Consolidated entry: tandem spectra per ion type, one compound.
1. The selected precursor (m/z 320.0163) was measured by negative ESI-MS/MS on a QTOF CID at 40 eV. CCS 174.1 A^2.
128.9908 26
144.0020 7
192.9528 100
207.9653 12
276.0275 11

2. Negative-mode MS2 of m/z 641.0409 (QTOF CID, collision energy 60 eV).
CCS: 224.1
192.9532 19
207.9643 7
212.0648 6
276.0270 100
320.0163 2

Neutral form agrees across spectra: 321.0236 from 320.0163 as [M-H]-, 321.0241 from 641.0409 as [2M-H]-.
Top-ranked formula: C12H13ClFNO4S
Annotate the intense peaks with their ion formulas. from the [2M-H]- precursor, 276.0270 C11H12ClFNO2S-, 207.9643 C6H4ClFNO2S-, 192.9532 C6H3ClFO2S-
Proposed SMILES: CC1CN(S(=O)(=O)c2cc(F)cc(Cl)c2)CC1C(=O)O
